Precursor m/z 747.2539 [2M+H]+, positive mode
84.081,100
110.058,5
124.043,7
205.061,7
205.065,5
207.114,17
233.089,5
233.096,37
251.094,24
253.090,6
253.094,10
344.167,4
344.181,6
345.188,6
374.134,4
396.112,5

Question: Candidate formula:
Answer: C16H24ClN3O3S
Question: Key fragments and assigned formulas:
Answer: 251.094 C13H16ClN2O+, 124.043 C3H10NO2S+, 110.058 C6H8NO+, 84.081 C5H10N+
Question: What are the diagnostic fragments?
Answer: 84.081 = tetrahydropyridinium (piperidine type)
Question: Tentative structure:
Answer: CCN(C1CCN(C(=O)NCc2ccccc2Cl)CC1)S(C)(=O)=O
Question: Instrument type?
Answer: Bruker timsTOF Pro 2
Question: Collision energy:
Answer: 60 eV
Question: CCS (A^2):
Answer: 254.9
